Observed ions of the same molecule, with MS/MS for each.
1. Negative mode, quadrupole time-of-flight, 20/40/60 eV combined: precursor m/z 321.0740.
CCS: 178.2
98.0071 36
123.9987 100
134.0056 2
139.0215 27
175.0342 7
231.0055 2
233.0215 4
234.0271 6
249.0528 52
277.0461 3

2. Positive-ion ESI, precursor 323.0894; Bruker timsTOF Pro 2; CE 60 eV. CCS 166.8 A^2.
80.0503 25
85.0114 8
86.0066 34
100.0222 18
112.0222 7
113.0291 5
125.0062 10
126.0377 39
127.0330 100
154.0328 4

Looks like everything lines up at 322.0813 from 321.0740 as [M-H]-; 322.0821 from 323.0894 as [M+H]+ neutral.
formula	C15H18N2O2S2
fragments	from the [M-H]- precursor, 249.0528 C12H13N2S2-; 139.0215 C7H7OS-; 123.9987 C6H4OS-; 98.0071 C4H4NS-
smiles	CSc1ccc(OC(C)C(=O)NCc2cnc(C)s2)cc1
name	N-[(2-methyl-1,3-thiazol-5-yl)methyl]-2-[4-(methylsulfanyl)phenoxy]propanamide
